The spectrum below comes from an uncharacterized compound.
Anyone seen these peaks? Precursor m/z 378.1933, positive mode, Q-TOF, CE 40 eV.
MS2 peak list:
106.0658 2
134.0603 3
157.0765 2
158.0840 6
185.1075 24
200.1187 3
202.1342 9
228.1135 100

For [M+H]+ the neutral molecule weighs 378.1933 - 1.0073 = 377.1860.
Mass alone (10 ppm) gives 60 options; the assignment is C21H23N5O2, error +2.2 ppm, RDBE 13.
MS2 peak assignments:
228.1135 C13H14N3O+, loss of C8H10N2O
202.1342 C12H16N3+, loss of C9H8N2O2
200.1187 C12H14N3+, loss of C9H10N2O2
185.1075 C12H13N2+, loss of C9H11N3O2
158.0840 C10H10N2+, loss of C11H14N3O2
Fragment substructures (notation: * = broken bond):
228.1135 *C(=O)N1CCC(c2nc3ccccc3[nH]2)CC1
202.1342 *N1CCC(c2nc3ccccc3[nH]2)CC1
200.1187 *N1CCC(c2nc3ccccc3[nH]2)CC1
185.1075 *CCC(CC*)c1nc2ccccc2[nH]1
Compound: NC(=O)c1ccc(CNC(=O)N2CCC(c3nc4ccccc4[nH]3)CC2)cc1; Formula: C21H23N5O2
